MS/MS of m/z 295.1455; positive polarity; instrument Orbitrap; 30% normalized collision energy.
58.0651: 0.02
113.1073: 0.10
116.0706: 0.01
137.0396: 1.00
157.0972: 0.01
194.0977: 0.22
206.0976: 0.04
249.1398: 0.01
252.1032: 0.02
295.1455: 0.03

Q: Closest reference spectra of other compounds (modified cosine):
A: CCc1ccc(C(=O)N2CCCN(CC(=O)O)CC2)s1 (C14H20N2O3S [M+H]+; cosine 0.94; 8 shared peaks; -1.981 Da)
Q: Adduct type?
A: [M+H]+
Q: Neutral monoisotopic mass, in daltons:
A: 294.1380
Q: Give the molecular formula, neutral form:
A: C15H19FN2O3
Q: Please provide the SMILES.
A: O=C(c1ccc(F)c(C)c1)N1CCCN(CC(=O)O)CC1
